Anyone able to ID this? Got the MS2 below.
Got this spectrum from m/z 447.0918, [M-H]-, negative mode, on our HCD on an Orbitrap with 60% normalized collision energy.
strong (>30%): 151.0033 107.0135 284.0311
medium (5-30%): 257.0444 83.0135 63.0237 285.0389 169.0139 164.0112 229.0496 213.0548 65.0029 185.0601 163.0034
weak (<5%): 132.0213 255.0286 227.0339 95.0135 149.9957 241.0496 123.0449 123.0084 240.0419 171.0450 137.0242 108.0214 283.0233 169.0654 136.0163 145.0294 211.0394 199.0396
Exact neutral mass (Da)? 448.1006. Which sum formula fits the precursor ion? C21H19O11-. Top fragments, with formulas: 284.0311 C15H8O6-, 257.0444 C14H9O5-, 151.0033 C7H3O4-, 107.0135 C6H3O2-, 83.0135 C4H3O2-. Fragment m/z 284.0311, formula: C15H8O6-. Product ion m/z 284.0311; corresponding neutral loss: C6H11O5. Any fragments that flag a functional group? 151.0033 = flavonoid A-ring RDA ion (1,3A-). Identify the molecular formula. C21H20O11. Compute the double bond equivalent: 12. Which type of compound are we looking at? Phenylpropanoids and polyketides > Flavonoids > Flavonoid glycosides. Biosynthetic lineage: Shikimates and Phenylpropanoids > Flavonoids > Flavonols. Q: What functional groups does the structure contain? phenol; alcohol; glycoside; benzene ring. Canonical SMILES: O=c1c(O)c(-c2ccc(O)cc2)oc2cc(OC3OC(CO)C(O)C(O)C3O)cc(O)c12.
